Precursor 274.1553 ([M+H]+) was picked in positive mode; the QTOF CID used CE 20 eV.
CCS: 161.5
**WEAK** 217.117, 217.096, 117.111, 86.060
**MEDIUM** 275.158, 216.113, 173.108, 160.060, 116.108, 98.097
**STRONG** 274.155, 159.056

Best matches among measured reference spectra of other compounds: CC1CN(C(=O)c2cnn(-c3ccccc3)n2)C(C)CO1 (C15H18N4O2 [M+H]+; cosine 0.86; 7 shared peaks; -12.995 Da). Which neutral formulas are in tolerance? C15H19N3O2 (+1.1 ppm), C10H22F3N3S (-2.3 ppm), C10H20ClN7 (+4.2 ppm), C14H24ClNO2 (-5.6 ppm), C8H16FN9O (+6.7 ppm); 12 CHNOPSFCl formulas within 10 ppm. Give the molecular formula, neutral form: C15H19N3O2. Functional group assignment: amide; benzene ring; pyrazole. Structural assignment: O=C(c1n[nH]c2c(C)cccc12)N1CCCOC(C)C1.
